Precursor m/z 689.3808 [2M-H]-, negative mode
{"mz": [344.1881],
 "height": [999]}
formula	C20H27NO4
fragments	344.1881 C20H26NO4-
groups	carboxylic acid, amide, benzene ring, piperidine
smiles	CC1(C(=O)N2CCC(Cc3ccccc3C(=O)O)CC2)CCCOC1
instrument	Bruker timsTOF Pro 2
collision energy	40 eV
ccs	263.3
